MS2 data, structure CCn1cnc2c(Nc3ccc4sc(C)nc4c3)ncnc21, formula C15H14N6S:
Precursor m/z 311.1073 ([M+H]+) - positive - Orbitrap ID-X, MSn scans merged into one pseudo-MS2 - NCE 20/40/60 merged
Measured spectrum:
peak_mz      Abund %
94.0399      6
122.0058     4
148.0215     5
164.0402     15
190.0433     37
256.0648     9
283.0760     27
311.1072     100
